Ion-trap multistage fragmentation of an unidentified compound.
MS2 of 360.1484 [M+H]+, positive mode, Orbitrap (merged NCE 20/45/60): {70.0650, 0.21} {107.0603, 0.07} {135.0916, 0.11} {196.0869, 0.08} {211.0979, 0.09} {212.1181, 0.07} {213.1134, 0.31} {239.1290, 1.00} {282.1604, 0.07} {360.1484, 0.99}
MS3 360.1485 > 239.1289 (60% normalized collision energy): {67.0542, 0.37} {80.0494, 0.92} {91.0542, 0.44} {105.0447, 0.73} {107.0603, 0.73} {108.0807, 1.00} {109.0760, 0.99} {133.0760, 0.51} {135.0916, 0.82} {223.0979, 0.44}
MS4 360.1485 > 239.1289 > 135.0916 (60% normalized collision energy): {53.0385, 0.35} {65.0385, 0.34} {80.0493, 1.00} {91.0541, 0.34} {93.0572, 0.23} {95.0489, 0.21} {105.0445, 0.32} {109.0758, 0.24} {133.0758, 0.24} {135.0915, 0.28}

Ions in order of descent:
C17H22N5O2S+ -(C3H7NO2S)-> C14H15N4+
MolecularFormula: C17H21N5O2S. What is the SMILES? CS(=O)(=O)NC1CC(Nc2nc(-c3cccnc3)nc3c2CCC3)C1.
